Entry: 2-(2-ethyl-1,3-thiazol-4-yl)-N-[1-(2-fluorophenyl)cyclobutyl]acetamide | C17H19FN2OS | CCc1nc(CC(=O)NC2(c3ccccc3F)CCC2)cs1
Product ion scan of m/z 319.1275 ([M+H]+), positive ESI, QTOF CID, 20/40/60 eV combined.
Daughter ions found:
	101.0391(9)
	109.0453(80)
	121.0454(14)
	126.0378(52)
	134.0530(11)
	149.0766(100)
	154.0326(19)
	171.0593(74)
CCS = 175.4
